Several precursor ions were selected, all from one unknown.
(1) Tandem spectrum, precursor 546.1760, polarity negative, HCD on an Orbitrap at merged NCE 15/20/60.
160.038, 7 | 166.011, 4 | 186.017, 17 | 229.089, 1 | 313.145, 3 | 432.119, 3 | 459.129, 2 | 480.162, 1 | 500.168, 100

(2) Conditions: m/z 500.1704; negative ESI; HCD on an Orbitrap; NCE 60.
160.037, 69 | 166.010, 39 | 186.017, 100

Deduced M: 501.1778 from 546.1760 as [M+HCOO]-; 501.1777 from 500.1704 as [M-H]-.
Neutral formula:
C28H22F3N5O
Top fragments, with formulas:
from the [M-H]- precursor, 166.010 C8H2F2NO-, 160.037 C7H5F3N-
Identify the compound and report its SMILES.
n1cc(-c2n[nH]c3cc(-c4cc(C(=O)Nc5cccc(C(F)(F)F)c5)ccc4C)ccc23)cn1C1CC1
Compound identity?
FGFR1/DDR2 inhibitor 1
